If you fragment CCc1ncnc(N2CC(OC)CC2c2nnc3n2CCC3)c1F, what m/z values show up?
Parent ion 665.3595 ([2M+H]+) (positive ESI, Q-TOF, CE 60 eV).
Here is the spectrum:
# High, over 30%
224.1197 [C11H15FN3O+]
# Mid, 5 to 30%
110.0726; 333.1832 [C16H22FN6O+]
CCS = 248.8
